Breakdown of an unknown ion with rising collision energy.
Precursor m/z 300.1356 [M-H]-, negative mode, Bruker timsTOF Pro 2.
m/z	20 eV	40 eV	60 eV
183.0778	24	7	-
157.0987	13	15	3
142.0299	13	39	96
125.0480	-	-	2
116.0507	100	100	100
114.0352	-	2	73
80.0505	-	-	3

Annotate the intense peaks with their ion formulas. 183.0778 C8H11N2O3-, 157.0987 C7H13N2O2-, 142.0299 C9H4NO-, 116.0507 C8H6N-, 114.0352 C8H4N-
So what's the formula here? C16H19N3O3
Structure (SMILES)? COCC1(C(N)=O)CCCN1C(=O)Cc1ccc(C#N)cc1
